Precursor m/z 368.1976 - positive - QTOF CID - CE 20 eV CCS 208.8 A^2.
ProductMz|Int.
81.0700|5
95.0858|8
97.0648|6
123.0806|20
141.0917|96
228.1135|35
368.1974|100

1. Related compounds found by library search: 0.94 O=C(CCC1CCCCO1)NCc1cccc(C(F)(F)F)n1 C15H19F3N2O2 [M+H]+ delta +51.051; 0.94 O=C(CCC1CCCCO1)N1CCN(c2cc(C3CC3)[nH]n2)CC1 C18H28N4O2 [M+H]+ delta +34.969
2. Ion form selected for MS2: [M+H]+
3. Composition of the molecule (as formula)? C21H25N3O3
4. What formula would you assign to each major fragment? 228.1135 C13H14N3O+; 141.0917 C8H13O2+; 123.0806 C8H11O+
5. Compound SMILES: O=C(CCC1CCCCO1)Nc1ccc(C(=O)NCc2ccncc2)cc1
